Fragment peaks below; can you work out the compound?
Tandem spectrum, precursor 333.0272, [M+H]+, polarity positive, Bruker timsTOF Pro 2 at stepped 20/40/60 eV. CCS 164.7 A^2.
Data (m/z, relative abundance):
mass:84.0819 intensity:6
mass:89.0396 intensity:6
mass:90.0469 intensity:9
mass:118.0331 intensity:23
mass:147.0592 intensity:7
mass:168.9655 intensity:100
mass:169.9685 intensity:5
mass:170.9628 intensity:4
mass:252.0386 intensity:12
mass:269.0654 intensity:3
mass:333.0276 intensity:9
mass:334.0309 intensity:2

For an [M+H]+ ion, the uncharged species has mass 333.0272 - 1.0073 = 332.0199 Da.
Allowing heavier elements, C12H17BrN2O2S fits at +1.5 ppm (RDBE 5).
Major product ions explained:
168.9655 C7H6Br+, loss of C5H12N2O2S
147.0592 C5H11N2OS+, loss of C7H7BrO
118.0331 C4H8NOS+, loss of C8H10BrNO
90.0469 C7H6+, loss of C5H12BrN2O2S
89.0396 C7H5+, loss of C5H13BrN2O2S
84.0819 C5H10N+, loss of C7H8BrNO2S
Fragment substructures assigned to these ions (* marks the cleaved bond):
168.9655 *Cc1ccc(Br)cc1
90.0469 *Cc1ccc(*)cc1
89.0396 *Cc1ccc(*)cc1
Output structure S(=O)(=O)(Cc1ccc(Br)cc1)N1CCCC1CN, formula C12H17BrN2O2S.
Closely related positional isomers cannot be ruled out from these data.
